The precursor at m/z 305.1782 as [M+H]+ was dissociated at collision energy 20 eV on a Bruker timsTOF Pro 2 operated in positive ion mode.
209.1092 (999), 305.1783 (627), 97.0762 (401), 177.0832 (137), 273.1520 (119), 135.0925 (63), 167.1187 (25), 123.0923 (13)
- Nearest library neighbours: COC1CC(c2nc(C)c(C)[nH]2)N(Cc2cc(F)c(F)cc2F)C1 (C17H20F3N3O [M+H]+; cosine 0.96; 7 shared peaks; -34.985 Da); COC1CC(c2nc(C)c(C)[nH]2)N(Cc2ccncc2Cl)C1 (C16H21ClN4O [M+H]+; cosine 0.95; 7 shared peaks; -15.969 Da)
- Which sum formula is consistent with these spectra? C16H21FN4O
- Key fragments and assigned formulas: 273.1520 C15H18FN4+, 209.1092 C11H14FN2O+, 177.0832 C10H10FN2+, 97.0762 C5H9N2+
- What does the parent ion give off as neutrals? CH4O (methanol) to 273.1520
- What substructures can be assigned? methoxy, tertiary amine, pyridine, pyrrolidine, imidazole, aryl fluoride
- State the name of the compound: 4-{[(2S,4R)-2-(4,5-dimethyl-1H-imidazol-2-yl)-4-methoxypyrrolidin-1-yl]methyl}-3-fluoropyridine
- Structure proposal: COC1CC(c2nc(C)c(C)[nH]2)N(Cc2ccncc2F)C1
